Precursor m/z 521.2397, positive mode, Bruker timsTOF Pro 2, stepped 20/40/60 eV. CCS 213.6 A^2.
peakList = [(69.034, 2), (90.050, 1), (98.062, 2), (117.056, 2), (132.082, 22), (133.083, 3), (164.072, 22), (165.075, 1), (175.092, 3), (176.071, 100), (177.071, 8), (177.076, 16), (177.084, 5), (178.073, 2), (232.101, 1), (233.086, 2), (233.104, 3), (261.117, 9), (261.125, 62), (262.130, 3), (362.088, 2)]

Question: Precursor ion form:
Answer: [2M+H]+
Question: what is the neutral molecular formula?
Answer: C14H16N2O3
Question: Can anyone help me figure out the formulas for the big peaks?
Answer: 261.125 C14H17N2O3+; 176.071 C10H10NO2+; 164.072 C9H10NO2+
Question: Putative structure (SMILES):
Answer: O=C(NCc1ccc(N2CCOC2=O)cc1)C1CC1
